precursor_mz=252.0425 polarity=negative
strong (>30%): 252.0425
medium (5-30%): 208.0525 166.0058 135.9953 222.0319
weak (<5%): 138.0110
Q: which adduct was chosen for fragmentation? [M-H]-. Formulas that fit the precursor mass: C7H12ClF4NO2 (+2.0 ppm), C10H14ClF2NS (-2.3 ppm), C11H12NO4P (-2.4 ppm), C12H12ClNO3 (-3.1 ppm), C5H11F4N3O2S (-4.1 ppm); 13 CHNOPSFCl formulas within 5 ppm. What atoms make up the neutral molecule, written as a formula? C12H12ClNO3. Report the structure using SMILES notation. O=C(O)C1CC(=O)N(Cc2ccc(Cl)cc2)C1. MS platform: Orbitrap ID-X. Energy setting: NCE 20%.
